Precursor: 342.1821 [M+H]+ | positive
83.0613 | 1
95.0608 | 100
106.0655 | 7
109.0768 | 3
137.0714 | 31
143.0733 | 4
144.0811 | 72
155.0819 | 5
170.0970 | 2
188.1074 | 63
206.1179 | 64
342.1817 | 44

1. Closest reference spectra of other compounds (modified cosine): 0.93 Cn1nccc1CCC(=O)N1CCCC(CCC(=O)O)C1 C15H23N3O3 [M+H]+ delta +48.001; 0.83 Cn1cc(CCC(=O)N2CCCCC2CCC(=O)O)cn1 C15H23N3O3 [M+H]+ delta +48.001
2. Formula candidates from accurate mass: C16H24FN3O4 (-0.8 ppm), C19H23N3O3 (+2.6 ppm), C11H28ClN7OS (-4.8 ppm); 41 CHNOPSFCl formulas within 10 ppm
3. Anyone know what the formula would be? C19H23N3O3
4. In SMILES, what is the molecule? C1(CCC(=O)O)Cc2ccccc2N(C(=O)CCc2cnn(C)c2)C1
5. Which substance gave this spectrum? 3-{1-[3-(1-methyl-1H-pyrazol-4-yl)propanoyl]-1,2,3,4-tetrahydroquinolin-3-yl}propanoic acid
6. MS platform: Bruker timsTOF Pro 2
7. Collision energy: 20/40/60 eV combined
8. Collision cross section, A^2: 175.5
